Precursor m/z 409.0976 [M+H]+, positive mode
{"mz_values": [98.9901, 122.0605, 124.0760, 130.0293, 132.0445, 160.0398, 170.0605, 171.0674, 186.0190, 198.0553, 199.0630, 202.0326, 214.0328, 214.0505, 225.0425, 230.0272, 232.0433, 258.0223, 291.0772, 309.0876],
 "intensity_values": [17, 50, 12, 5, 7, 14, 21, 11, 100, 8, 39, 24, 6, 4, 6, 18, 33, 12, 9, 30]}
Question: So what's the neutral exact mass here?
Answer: 408.0892
Question: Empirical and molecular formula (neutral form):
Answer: C20H16N4O4S
Question: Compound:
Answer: N-{2-[(4-methoxyphenyl)carbamoyl]-1-benzofuran-3-yl}-4-methyl-1,2,3-thiadiazole-5-carboxamide
Question: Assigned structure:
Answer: COc1ccc(NC(=O)c2oc3ccccc3c2NC(=O)c2snnc2C)cc1
Question: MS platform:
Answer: Bruker timsTOF Pro 2
Question: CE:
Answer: 40 eV
Question: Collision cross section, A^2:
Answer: 201.6
